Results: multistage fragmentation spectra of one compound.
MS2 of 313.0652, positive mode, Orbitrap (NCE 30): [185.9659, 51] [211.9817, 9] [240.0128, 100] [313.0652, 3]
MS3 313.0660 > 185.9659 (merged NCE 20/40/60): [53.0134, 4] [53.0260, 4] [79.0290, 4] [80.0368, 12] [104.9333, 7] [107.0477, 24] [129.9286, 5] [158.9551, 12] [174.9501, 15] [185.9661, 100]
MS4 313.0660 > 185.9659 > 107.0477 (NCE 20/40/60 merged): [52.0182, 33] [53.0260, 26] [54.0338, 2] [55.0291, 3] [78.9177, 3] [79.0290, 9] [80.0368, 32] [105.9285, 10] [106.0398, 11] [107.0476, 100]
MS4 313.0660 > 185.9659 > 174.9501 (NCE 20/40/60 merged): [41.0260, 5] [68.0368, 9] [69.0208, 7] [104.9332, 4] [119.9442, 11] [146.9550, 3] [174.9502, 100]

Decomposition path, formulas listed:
C12H18BrN4O+ -(C7H13NO)-> C5H5BrN3+ -(Br)-> C5H5N3+
Adduct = [M+H]+
Formula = C12H17BrN4O
Smiles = O=C(C)N(C)C1CCN(c2ncc(Br)cn2)CC1
